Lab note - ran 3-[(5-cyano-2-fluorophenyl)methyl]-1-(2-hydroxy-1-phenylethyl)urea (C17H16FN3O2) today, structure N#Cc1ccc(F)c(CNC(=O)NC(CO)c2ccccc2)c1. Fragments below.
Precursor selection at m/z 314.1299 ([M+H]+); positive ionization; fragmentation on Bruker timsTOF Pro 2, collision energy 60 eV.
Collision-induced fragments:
- +++, 30-100%: 77.0395	103.0547 [C8H7+]	107.0297 [C7H4F+]	134.0407 [C8H5FN+]
- ++, 5-30%: 79.0552	91.0549	102.0471	108.0242	120.0818
Ion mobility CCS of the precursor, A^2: 171.3
